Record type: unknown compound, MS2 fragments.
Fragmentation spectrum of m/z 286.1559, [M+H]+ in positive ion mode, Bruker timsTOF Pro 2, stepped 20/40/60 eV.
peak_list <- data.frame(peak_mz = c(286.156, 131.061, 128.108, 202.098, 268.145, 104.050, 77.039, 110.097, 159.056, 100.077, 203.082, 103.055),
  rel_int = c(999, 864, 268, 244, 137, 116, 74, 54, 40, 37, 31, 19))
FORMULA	C16H19N3O2
GROUPS	amide, benzene ring, morpholine, pyrazole
SMILES	O=C(Cc1n[nH]c2ccccc12)N1CCOC2(CCC2)C1
NAME	2-(1H-indazol-3-yl)-1-{5-oxa-8-azaspiro[3.5]nonan-8-yl}ethan-1-one
